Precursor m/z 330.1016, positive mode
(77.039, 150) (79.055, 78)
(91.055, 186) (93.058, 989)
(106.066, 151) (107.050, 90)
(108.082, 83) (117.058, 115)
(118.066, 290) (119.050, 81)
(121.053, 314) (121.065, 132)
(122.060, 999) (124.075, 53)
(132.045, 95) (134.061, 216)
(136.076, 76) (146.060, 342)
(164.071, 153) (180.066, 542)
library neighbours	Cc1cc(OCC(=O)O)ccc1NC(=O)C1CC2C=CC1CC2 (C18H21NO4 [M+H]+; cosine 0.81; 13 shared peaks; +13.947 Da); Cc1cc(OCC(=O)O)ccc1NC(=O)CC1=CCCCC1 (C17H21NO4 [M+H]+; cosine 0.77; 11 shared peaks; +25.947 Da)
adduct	[M+H]+
neutral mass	329.0933
formula	C14H19NO6S
fragments	180.066 C9H10NO3+, 146.060 C9H8NO+, 122.060 C7H8NO+, 121.053 C7H7NO+, 93.058 C6H7N+
diagnostic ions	77.039 = phenyl
smiles	Cc1cc(OCC(=O)O)ccc1NC(=O)CS(=O)(=O)C(C)C
name	2-{3-methyl-4-[2-(propane-2-sulfonyl)acetamido]phenoxy}acetic acid
instrument	Bruker timsTOF Pro 2
collision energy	60 eV
ccs	179.1
